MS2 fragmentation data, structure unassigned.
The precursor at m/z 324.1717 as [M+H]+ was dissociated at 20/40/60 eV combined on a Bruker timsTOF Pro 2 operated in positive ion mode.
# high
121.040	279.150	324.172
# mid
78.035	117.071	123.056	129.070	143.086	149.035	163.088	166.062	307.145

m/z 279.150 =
C18H19N2O+
Which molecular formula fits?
C19H21N3O2
Total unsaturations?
11
Groups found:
amide, benzene ring, pyridine
Which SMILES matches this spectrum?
CC(C)c1ccc2c(c1)C(NC(=O)c1ccc(C(N)=O)nc1)CC2
